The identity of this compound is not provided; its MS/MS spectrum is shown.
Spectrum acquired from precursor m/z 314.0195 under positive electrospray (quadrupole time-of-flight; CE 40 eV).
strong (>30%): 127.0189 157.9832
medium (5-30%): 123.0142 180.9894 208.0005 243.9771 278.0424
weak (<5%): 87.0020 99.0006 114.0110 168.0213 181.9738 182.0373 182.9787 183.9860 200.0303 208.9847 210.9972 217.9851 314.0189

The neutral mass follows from [M+H]+ as 314.0195 - 1.0073 = 313.0122 Da.
75 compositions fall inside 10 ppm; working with C12H12ClN3OS2 (+3.8 ppm; RDBE 8).
Peak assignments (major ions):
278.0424 C12H12N3OS2+, loss of hydrogen chloride (ClH)
243.9771 C8H7ClN3S2+, loss of C4H6O
210.9972 C10H8ClOS+, loss of C2H5N3S
208.0005 C8H6N3S2+, loss of C4H7ClO
157.9832 C6H5ClNS+, loss of C6H8N2OS
123.0142 C6H5NS+, loss of C6H8ClN2OS
87.0020 C2H3N2S+, loss of C10H10ClNOS
These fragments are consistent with N-[3-chloro-4-(1,3,4-thiadiazol-2-ylsulfanyl)phenyl]-2-methylpropanamide, C12H12ClN3OS2 (CC(C)C(=O)Nc1ccc(Sc2nncs2)c(Cl)c1).
